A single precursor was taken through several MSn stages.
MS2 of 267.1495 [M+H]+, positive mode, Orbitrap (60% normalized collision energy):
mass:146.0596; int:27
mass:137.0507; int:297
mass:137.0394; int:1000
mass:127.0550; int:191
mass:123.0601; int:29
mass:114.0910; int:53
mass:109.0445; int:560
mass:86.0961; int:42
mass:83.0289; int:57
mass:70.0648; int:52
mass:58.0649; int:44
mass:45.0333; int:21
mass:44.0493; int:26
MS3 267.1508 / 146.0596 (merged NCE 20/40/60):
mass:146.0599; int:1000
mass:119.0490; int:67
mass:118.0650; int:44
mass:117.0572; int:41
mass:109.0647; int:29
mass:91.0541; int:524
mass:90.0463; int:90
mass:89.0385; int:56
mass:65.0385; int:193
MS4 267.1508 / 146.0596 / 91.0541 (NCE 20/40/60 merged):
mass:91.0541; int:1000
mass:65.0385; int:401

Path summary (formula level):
C14H20FN2O2+, minus C5H12FNO gives C9H8NO+, minus C2HNO gives C7H7+
1. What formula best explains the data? C14H19FN2O2
2. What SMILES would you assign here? Cc1cc(C(=O)NCC2CN(C)CCO2)ccc1F
